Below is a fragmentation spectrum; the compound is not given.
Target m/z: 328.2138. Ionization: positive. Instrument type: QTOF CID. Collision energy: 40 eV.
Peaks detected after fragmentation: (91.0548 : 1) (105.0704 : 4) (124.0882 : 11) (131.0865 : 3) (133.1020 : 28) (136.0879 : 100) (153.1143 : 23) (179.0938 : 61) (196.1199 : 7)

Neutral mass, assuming [M+H]+: 328.2138 - 1.0073 = 327.2065 Da.
Considering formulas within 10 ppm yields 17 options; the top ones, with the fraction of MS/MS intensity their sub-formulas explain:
C15H26FN5O2 -1.6 ppm, 95%
C18H25N5O +1.9 ppm, 95%
C16H30N3O2P -3.2 ppm, 57%
C17H30ClN3O -3.7 ppm, 56%
C15H29N5OS -8.4 ppm, 95%
Equal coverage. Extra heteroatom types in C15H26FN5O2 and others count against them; C18H25N5O stands (+1.9 ppm, RDBE 9).
Main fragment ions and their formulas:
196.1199 C8H14N5O+, loss of C10H12
179.0938 C8H11N4O+, loss of C10H15N
153.1143 C7H13N4+, loss of C11H13NO
136.0879 C7H10N3+, loss of C11H16N2O
133.1020 C10H13+, loss of C8H13N5O
124.0882 C6H10N3+, loss of C12H16N2O
105.0704 C8H9+, loss of C10H17N5O
Bond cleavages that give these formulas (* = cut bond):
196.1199 *NC(=O)NCc1nnc2n1CCCC2
179.0938 *C(=O)NCc1nnc2n1CCCC2
153.1143 *NCc1nnc2n1CCCC2
136.0879 *Cc1nnc2n1CCCC2
Answer: C18H25N5O, Cc1cc(C)cc(C(C)NC(=O)NCc2nnc3n2CCCC3)c1
